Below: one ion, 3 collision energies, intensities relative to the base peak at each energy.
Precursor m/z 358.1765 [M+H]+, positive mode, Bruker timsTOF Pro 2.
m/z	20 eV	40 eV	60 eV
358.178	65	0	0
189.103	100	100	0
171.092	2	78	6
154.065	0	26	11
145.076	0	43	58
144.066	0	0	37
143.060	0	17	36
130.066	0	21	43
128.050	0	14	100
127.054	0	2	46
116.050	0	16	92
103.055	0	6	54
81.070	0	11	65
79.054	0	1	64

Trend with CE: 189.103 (C11H13N2O+) dominant early, 128.050 (C9H6N+) dominant late.
Formula	C19H23N3O4
Smiles	N#Cc1cccc(C2CN(C(=O)NC3CCC(C(=O)O)CC3)CCO2)c1
